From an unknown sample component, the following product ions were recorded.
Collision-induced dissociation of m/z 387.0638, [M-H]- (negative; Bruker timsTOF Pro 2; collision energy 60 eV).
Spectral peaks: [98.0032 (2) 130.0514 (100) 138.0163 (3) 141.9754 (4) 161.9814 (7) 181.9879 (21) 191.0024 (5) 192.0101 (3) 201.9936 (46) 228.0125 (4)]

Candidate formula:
C16H15F3N2O4S
Can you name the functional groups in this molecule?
carboxylic acid, amide, benzene ring, morpholine, thiazole, trifluoromethyl
Structural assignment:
O=C(O)C1CN(C(=O)CCc2nc3cc(C(F)(F)F)ccc3s2)CCO1
